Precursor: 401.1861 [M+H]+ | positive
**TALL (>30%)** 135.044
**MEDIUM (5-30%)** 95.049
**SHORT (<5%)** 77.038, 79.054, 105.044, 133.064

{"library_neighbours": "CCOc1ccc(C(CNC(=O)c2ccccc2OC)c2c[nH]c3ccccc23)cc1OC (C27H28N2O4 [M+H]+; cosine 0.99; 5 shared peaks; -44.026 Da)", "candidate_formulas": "C25H24N2O3 (+0.3 ppm), C13H24F4N8S (+1.9 ppm), C12H26ClF5N6O (+2.9 ppm), C25H27ClF2 (+4.7 ppm); 55 CHNOPSFCl formulas within 5 ppm", "formula": "C25H24N2O3", "fragments": "135.044 C8H7O2+; 95.049 C6H7O+", "groups": "amide, methoxy, benzene ring, indole", "smiles": "COc1ccc(C(CNC(=O)c2ccccc2OC)c2c[nH]c3ccccc23)cc1", "instrument": "Orbitrap ID-X", "collision_energy": "60% (normalized)"}
